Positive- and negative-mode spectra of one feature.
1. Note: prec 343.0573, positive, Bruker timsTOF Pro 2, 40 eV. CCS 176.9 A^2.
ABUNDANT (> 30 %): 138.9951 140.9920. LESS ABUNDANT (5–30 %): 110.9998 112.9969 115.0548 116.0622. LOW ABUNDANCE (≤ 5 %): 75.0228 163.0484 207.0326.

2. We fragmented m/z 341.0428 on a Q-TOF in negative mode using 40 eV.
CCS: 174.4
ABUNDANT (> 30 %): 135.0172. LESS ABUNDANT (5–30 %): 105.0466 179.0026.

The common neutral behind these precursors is 342.0500 from 343.0573 as [M+H]+, 342.0501 from 341.0428 as [M-H]-.
FORMULA	C14H10ClF3N4O
FRAGMENTS	from the [M+H]+ precursor, 110.9998 C6H4Cl+
SMILES	CC(c1nnc(-c2cccc(Cl)c2)o1)n1ccc(C(F)(F)F)n1
